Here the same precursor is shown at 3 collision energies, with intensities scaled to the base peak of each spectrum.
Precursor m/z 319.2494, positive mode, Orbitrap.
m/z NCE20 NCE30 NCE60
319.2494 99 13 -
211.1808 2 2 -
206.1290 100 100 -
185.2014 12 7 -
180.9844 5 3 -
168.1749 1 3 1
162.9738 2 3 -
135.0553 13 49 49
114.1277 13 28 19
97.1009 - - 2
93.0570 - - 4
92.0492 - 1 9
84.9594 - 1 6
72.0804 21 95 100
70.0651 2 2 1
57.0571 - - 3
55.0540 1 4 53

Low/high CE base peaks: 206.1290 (C11H16N3O+) / 72.0804 (C4H10N+).
Q: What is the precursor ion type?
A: [M+H]+
Q: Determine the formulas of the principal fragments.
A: 206.1290 C11H16N3O+; 185.2014 C11H25N2+; 135.0553 C7H7N2O+; 114.1277 C7H16N+; 72.0804 C4H10N+; 55.0540 C4H7+
Q: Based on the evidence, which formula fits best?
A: C18H30N4O
Q: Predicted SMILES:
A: CC1CC(C)CN(C(C)(C)CNC(=O)NCc2cccnc2)C1
